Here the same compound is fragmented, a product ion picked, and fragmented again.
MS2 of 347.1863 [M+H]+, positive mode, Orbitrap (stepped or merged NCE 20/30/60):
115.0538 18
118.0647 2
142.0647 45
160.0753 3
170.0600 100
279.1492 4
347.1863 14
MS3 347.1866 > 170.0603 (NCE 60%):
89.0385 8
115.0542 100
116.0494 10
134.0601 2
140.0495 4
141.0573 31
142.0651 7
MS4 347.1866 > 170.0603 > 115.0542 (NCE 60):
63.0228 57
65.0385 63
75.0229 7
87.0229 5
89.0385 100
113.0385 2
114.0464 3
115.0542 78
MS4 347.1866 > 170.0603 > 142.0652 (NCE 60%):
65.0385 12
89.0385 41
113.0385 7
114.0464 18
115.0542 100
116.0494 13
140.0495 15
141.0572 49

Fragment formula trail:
C21H23N4O+ -(C10H15N3)-> C11H8NO+ -(C2HNO)-> C9H7+
C21H23N4O+ -(C10H15N3)-> C11H8NO+ -(CO)-> C10H8N+
Anyone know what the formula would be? C21H22N4O. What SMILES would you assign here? O=C(c1ccc(-n2cccc2)cc1)N1C2CCC1CC(n1cccn1)C2.
